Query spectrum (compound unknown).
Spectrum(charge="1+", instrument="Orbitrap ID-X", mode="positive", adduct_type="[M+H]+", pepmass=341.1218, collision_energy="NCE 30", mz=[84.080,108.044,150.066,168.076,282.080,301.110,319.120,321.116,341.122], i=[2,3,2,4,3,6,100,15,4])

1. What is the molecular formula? C15H15F3N4O2
2. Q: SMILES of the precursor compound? c1[nH]c(=O)ccc1CCC(=O)N1CCn2nc(C(F)(F)F)cc2C1
